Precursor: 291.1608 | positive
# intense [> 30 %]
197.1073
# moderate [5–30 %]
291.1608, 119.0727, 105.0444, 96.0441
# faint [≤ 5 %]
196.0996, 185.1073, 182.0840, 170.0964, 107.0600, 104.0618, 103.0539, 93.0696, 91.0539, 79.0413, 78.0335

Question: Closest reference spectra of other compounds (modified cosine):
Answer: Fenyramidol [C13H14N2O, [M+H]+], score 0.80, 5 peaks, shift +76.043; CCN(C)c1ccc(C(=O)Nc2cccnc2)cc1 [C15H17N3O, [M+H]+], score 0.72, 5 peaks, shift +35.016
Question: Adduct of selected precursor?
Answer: [M+H]+
Question: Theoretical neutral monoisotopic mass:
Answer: 290.1531
Question: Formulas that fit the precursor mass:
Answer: C18H18N4 (+1.3 ppm), C10H19F5N4 (+1.8 ppm), C15H19FN4O (-2.6 ppm), C8H16F2N10 (+2.7 ppm), C10H22N6O2S (+3.5 ppm); 8 CHNOPSFCl formulas within 5 ppm
Question: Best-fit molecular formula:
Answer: C18H18N4
Question: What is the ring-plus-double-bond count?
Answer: 12
Question: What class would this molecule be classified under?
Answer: Benzenoids > Benzene and substituted derivatives > Benzylamines
Question: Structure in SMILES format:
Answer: c1ccc(NCc2ccc(CNc3ccccn3)cc2)nc1
Question: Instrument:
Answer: Orbitrap ID-X
Question: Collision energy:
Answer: NCE 20/30/60 merged
